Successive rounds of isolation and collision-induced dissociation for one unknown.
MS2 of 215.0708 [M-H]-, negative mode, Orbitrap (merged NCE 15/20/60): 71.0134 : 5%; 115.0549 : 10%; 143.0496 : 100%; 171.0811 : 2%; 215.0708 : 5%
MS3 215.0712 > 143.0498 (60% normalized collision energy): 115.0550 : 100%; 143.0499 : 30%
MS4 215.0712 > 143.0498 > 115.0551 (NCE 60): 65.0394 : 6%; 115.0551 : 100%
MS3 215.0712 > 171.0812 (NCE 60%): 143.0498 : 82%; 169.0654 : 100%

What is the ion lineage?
C13H11O3- -(C3H4O2)-> C10H7O- -(CO)-> C9H7-
C13H11O3- -(CO2)-> C12H11O-
Question: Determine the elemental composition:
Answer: C13H12O3
Question: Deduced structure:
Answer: c1ccc2cc(OC(C)C(=O)O)ccc2c1
